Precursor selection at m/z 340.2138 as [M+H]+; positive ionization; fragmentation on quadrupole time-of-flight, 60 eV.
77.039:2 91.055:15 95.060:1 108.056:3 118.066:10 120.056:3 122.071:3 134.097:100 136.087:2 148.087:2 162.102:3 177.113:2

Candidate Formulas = C19H25N5O (+1.8 ppm), C12H30N5O4P (+8.8 ppm), C19H30FNOS (+9.8 ppm); 22 CHNOPSFCl formulas within 10 ppm
Formula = C19H25N5O
Precursor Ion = C19H26N5O+
Diagnostic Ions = 91.055 = benzyl/tropylium
Groups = amide; tertiary amine; benzene ring
Smiles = CN(C)C(C(=O)N1CCCN(c2cccnn2)CC1)c1ccccc1
